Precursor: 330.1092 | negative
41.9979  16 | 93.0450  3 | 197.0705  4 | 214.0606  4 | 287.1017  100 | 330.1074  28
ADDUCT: [M-H]-
FORMULA: C16H17N3O5
FRAGMENTS: 41.9979 CNO-
CLASS: Pyrimidine nucleosides / Pyrimidine 2-deoxyribonucleosides
GROUPS: amide, alcohol, benzene ring, pyrimidine
NAME: N4-Benzoyl-2'-deoxycytidine
SMILES: O=C(Nc1ccn(C2CC(O)C(CO)O2)c(=O)n1)c1ccccc1
INSTRUMENT: Orbitrap ID-X
COLLISION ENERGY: 20% (normalized)
